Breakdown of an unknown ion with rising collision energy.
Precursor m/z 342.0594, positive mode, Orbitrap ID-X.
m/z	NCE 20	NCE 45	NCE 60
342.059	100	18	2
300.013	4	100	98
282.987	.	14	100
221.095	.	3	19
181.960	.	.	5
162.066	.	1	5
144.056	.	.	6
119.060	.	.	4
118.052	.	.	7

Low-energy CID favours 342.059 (C17H17BrN3+), whereas high-energy CID favours 282.987 (C14H8BrN2+).
Q: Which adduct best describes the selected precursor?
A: [M+H]+
Q: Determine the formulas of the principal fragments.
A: 300.013 C14H11BrN3+; 282.987 C14H8BrN2+; 221.095 C14H11N3+
Q: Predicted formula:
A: C17H16BrN3
Q: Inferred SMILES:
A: CC(C)Nc1nc(-c2ccc(Br)cc2)nc2ccccc12
Q: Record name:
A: 2-(4-bromophenyl)-N-isopropyl-4-quinazolinamine
